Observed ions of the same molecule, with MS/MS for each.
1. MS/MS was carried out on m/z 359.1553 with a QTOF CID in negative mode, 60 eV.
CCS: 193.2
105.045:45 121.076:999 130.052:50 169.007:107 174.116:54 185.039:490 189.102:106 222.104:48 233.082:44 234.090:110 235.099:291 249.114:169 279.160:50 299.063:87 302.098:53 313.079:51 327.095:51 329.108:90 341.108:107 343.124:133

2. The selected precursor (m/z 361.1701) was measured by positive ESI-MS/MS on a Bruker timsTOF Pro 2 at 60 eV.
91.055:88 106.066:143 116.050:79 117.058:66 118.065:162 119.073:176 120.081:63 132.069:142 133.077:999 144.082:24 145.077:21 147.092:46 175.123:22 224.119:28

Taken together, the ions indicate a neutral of 360.1626 from 359.1553 as [M-H]-; 360.1628 from 361.1701 as [M+H]+.
Composition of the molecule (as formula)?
C18H24N4O2S
Main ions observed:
from the [M-H]- precursor, 343.124 C17H19N4O2S-; 329.108 C16H17N4O2S-; 185.039 C7H9N2O2S-; 169.007 C6H5N2O2S-; 121.076 C7H9N2-
SMILES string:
CCCN1Cc2cccc(NS(=O)(=O)c3ccc(N(C)C)nc3)c2C1
